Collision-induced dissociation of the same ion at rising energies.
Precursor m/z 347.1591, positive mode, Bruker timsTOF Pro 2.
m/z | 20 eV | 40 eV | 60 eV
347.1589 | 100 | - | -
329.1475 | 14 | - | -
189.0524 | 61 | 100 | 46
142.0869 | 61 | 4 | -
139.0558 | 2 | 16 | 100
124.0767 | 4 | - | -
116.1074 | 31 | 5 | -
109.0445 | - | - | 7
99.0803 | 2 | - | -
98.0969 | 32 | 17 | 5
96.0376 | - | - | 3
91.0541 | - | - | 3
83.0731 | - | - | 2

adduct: [M+H]+
fragments: 329.1475 C16H20F3N2O2+; 189.0524 C9H8F3O+; 142.0869 C7H12NO2+; 116.1074 C6H14NO+; 98.0969 C6H12N+
formula: C16H21F3N2O3
smiles: COc1ccc(C(NC(=O)N2CCC(C(C)O)C2)C(F)(F)F)cc1
name: 3-(1-hydroxyethyl)-N-[2,2,2-trifluoro-1-(4-methoxyphenyl)ethyl]pyrrolidine-1-carboxamide
